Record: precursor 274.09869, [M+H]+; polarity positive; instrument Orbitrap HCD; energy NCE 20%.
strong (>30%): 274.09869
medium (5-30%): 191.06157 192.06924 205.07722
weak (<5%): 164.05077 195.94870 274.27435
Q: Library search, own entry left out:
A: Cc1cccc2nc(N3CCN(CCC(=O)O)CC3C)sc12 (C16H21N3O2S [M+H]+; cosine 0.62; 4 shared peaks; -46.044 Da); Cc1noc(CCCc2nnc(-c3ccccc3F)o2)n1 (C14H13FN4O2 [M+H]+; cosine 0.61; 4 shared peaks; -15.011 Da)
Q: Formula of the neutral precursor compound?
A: C14H12FN3O2
Q: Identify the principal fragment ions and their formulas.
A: 205.07722 C11H10FN2O+, 192.06924 C10H9FN2O+, 191.06157 C10H8FN2O+
Q: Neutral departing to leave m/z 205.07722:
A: C3H3NO
Q: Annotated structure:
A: Cn1nccc1-c1ccc(F)cc1OCc1ccon1
